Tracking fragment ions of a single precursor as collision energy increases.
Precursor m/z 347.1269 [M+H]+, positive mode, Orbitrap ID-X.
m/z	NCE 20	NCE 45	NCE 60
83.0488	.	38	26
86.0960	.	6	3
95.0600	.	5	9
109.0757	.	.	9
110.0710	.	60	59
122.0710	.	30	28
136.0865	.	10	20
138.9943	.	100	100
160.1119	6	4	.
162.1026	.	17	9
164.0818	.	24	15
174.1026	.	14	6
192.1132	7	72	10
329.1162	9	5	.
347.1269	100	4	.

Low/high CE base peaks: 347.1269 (C17H20ClN4O2+) / 138.9943 (C7H4ClO+).
State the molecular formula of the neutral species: C17H19ClN4O2
What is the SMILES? c1(C(=O)NC2CCOCC2Nc2ccnc(C)n2)ccc(Cl)cc1
